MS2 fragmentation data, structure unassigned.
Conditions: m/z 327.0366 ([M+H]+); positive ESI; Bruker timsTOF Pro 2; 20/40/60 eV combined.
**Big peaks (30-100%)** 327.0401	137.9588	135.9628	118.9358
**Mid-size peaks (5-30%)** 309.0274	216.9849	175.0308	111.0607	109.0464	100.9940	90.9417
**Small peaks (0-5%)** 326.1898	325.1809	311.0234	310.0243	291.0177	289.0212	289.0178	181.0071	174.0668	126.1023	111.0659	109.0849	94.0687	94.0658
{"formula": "C11H13ClF2N2O3S", "smiles": "O=C(NCC1(O)CCC(F)(F)CC1)c1snc(O)c1Cl"}
